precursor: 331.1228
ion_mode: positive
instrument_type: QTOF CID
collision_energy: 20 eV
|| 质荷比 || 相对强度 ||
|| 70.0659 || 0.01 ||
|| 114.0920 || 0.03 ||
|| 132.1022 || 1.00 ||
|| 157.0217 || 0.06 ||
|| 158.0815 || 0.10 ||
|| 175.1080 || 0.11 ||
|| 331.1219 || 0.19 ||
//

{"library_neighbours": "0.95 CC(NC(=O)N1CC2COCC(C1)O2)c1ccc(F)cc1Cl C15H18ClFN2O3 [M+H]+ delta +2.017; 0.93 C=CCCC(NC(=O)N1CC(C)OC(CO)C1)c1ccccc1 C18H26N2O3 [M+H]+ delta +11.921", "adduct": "[M+H]+", "formula": "C15H20ClFN2O3", "fragments": "175.1080 C7H15N2O3+; 158.0815 C7H12NO3+; 132.1022 C6H14NO2+", "smiles": "CC1CN(C(=O)NC(C)c2c(F)cccc2Cl)CC(CO)O1", "name": "N-[1-(2-chloro-6-fluorophenyl)ethyl]-2-(hydroxymethyl)-6-methylmorpholine-4-carboxamide"}
